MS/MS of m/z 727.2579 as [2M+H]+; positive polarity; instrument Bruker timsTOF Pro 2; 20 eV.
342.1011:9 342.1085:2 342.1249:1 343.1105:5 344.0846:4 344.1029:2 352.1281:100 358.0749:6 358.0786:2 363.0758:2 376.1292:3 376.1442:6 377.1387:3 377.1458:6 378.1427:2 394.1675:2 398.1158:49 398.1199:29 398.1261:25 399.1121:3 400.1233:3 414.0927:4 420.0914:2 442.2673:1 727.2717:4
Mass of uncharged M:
363.1253
Give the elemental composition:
C17H21N3O4S
